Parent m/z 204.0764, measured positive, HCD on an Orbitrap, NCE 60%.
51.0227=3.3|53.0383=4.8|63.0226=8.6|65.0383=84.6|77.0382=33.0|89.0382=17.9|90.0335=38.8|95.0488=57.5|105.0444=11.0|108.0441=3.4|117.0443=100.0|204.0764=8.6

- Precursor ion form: [M+H]+
- Molecule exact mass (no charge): 203.0695
- Possible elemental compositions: C7H13ClF3N (+1.3 ppm), C10H9N3O2 (-1.7 ppm), C5H9F4N3O (+4.7 ppm); 4 CHNOPSFCl formulas within 5 ppm
- What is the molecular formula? C10H9N3O2
- Key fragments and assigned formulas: 77.0382 C6H5+
- Count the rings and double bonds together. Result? 8
- Proposed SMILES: Cc1nc(C(=O)O)nn1-c1ccccc1
